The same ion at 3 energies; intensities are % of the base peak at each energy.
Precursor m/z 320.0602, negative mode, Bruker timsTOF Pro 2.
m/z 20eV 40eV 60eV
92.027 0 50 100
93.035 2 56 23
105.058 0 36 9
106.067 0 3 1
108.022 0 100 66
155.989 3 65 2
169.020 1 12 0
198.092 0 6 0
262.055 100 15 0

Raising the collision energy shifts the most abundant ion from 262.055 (C13H12NO3S-) to 92.027 (C6H4O-).
Which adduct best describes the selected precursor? [M-H]-. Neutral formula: C15H15NO5S. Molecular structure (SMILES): Cc1cccc(NS(=O)(=O)c2ccc(OCC(=O)O)cc2)c1.
